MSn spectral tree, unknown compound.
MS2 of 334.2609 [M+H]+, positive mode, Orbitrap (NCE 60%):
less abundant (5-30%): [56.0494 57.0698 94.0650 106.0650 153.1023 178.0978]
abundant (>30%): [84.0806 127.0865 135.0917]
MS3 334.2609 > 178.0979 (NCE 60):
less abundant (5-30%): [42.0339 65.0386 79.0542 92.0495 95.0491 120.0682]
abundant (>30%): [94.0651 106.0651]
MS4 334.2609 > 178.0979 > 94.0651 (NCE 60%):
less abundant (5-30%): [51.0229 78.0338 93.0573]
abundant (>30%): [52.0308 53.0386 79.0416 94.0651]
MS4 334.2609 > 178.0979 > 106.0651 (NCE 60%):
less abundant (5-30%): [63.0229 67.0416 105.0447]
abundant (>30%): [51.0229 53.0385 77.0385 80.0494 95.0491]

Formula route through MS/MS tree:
C18H32N5O+ -(C9H20N2)-> C9H12N3O+ -(C3H4N2O)-> C6H8N+
C18H32N5O+ -(C9H20N2)-> C9H12N3O+ -(C2H4N2O)-> C7H8N+
formula: C18H31N5O
smiles: CN(C)c1cccc(CNC(=O)NC2CCN(C(C)(C)C)CC2)n1
